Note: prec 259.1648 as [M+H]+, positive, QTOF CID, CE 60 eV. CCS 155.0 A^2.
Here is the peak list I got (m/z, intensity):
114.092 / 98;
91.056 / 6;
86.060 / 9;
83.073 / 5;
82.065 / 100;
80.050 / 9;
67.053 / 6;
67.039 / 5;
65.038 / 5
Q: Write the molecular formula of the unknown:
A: C12H22N2O4
Q: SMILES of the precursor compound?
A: COCC1(C(N)=O)CCCN1C(=O)CC(C)(C)O
